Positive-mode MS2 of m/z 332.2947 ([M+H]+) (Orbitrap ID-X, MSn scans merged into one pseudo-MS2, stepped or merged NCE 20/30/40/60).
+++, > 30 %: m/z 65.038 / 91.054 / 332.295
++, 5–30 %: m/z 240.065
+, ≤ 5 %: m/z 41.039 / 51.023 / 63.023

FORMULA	C22H37NO
PRECURSOR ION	C22H38NO+
CLASS	Lipids and lipid-like molecules / Fatty Acyls
SMILES	CCCCCCCCCCCCCCC(=O)NCc1ccccc1
NAME	N-Benzylpentadecanamide
